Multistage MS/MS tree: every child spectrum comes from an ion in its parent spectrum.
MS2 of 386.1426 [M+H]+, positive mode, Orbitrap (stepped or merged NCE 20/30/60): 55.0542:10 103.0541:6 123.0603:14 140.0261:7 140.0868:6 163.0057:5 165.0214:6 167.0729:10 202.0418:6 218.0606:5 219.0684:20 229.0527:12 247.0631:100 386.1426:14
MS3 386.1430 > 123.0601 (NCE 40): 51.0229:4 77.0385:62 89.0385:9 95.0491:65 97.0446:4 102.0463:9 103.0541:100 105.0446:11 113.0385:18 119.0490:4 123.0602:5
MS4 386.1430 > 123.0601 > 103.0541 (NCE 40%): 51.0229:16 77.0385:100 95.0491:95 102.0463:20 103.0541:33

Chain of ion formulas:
C21H22ClFN3O+ -(C13H14ClN3O)-> C8H8F+ -(FH)-> C8H7+
Q: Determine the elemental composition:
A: C21H21ClFN3O
Q: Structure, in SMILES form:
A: N#Cc1cc(Cl)ccc1N1CCC(C(=O)NCCc2ccccc2F)CC1
